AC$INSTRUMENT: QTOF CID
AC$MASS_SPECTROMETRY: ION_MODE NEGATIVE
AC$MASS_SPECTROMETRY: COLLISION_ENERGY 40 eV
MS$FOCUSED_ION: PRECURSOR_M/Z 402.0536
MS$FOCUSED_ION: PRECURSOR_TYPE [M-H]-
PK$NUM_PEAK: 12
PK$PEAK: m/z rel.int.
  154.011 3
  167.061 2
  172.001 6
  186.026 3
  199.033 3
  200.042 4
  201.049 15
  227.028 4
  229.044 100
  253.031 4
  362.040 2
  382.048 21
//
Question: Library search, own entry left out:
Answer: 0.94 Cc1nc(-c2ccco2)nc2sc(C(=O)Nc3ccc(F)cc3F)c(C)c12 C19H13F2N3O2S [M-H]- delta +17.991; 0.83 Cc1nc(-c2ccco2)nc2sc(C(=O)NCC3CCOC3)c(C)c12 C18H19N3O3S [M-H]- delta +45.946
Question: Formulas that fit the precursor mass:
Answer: C27H8F3N (0.0 ppm), C19H12F3N3O2S (+1.6 ppm), C16H11ClFN7O3 (+3.2 ppm), C15H15ClFN3O7 (+6.5 ppm), C11H13F4N5O5S (+8.7 ppm); 224 CHNOPSFCl formulas within 10 ppm
Question: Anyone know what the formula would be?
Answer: C19H12F3N3O2S
Question: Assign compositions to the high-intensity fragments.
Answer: 382.048 C19H10F2N3O2S-; 229.044 C12H9N2OS-; 172.001 C7HF3NO-
Question: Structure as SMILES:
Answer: Cc1nc(-c2ccco2)nc2sc(C(=O)Nc3ccc(F)c(F)c3F)c(C)c12
